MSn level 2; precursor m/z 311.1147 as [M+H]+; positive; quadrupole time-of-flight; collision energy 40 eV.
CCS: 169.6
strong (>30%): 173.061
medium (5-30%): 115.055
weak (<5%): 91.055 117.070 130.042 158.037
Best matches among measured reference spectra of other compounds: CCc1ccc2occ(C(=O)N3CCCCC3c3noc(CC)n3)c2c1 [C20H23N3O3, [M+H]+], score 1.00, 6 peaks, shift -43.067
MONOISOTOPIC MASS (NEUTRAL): 310.1066
Deduce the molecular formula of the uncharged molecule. C16H14N4O3
What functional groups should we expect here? benzene ring; furan
Which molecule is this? 5-(5-ethyl-1-benzofuran-3-yl)-3-[(5-methyl-1,2,4-oxadiazol-3-yl)methyl]-1,2,4-oxadiazole
Structure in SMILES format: CCc1ccc2occ(-c3nc(Cc4noc(C)n4)no3)c2c1
